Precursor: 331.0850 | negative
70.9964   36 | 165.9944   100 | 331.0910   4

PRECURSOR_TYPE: [M-H]-. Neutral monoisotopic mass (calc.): 332.0919. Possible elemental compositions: C13H15F3N4OS (+1.2 ppm), C12H14F2N4O5 (-2.9 ppm), C10H22ClFN4OS2 (+4.6 ppm); 80 CHNOPSFCl formulas within 10 ppm. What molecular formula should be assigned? C13H15F3N4OS. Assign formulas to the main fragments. 165.9944 C5H3F3NS-. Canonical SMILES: c1(C(=O)NCc2ccn(C(C)C)n2)sc(C(F)(F)F)nc1C. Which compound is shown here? 4-methyl-N-{[1-(propan-2-yl)-1H-pyrazol-3-yl]methyl}-2-(trifluoromethyl)-1,3-thiazole-5-carboxamide. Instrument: Bruker timsTOF Pro 2. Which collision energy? stepped 20/40/60 eV. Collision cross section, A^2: 180.0.
